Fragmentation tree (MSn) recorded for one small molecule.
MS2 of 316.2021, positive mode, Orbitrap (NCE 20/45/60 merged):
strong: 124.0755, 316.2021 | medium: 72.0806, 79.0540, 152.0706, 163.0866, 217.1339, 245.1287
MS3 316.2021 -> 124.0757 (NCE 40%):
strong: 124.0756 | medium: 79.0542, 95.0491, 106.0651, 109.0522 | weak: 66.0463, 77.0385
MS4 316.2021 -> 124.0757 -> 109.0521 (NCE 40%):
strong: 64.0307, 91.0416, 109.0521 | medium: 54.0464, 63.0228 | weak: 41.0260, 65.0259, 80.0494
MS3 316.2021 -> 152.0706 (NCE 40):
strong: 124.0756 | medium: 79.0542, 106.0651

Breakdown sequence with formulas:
C18H26N3O2+ -(C11H16N2O)-> C7H10NO+ -(CH3)-> C6H7NO+
C18H26N3O2+ -(C10H16N2)-> C8H10NO2+
{"adduct": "[M+H]+", "formula": "C18H25N3O2", "smiles": "C1CC(C(=O)N2CCCC2)CCN1C(=O)c1cc(CC)ccn1"}
